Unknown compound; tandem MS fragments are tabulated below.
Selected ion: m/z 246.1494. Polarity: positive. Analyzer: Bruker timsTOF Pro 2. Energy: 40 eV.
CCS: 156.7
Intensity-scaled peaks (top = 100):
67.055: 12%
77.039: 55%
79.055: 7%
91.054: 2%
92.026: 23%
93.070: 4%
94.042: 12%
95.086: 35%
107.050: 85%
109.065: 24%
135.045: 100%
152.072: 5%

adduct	[M+H]+
formula	C15H19NO2
groups	amide; methoxy; benzene ring
smiles	COc1cccc(C(=O)NC2CCCC3CC32)c1
